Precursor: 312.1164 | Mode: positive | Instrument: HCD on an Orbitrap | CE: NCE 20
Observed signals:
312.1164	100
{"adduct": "[M+H]+", "neutral_mass": "311.1092", "formula": "C17H17N3OS"}
